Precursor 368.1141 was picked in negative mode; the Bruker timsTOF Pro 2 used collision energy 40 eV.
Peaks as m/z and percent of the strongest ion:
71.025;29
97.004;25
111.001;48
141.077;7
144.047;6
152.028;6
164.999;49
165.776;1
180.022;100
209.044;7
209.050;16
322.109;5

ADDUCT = [M+HCOO]-
NEUTRAL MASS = 323.1149
PRECURSOR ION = C15H19ClN5O4-
FRAGMENTS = 322.109 C14H17ClN5O2-, 209.050 C10H10ClN2O-, 180.022 C9H7ClNO-, 152.028 C8H7ClN-, 144.047 C9H6NO-, 141.077 C5H9N4O-, 111.001 C6H4Cl-, 71.025 C2H3N2O-
NEUTRAL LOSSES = CH2O2 (formic acid from the adduct) to 322.109
FORMULA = C14H18ClN5O2
RDBE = 8
GROUPS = aniline nitrogen; urea; benzene ring; aryl chloride
SMILES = CC(NC(=O)NCc1nc(N(C)C)no1)c1ccc(Cl)cc1
